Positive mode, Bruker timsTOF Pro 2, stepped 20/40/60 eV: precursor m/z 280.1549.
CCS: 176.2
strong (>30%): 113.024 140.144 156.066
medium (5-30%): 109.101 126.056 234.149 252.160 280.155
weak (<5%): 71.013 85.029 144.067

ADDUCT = [M+H-NH3]+
NEUTRAL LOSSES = CO (carbon monoxide) to 252.160; CH2O2 (formic acid (or H2O + CO)) to 234.149
FORMULA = C15H24N2O4
SMILES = C1(C(=O)N(CCC2CCCCC2)CC(N)=O)CC1C(=O)O
NAME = 2-[(carbamoylmethyl)(2-cyclohexylethyl)carbamoyl]cyclopropane-1-carboxylic acid
